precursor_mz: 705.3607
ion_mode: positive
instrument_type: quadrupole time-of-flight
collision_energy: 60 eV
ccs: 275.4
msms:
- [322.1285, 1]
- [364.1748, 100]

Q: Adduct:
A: [2M+Na]+
Q: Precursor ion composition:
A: C36H46N10NaO4+
Q: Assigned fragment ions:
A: 364.1748 C18H23N5NaO2+
Q: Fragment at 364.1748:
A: C18H23N5NaO2+
Q: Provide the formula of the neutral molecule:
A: C18H23N5O2
Q: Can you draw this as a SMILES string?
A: CCc1c(C(=O)NCC(C)C#N)nnn1-c1ccc(OC(C)C)cc1
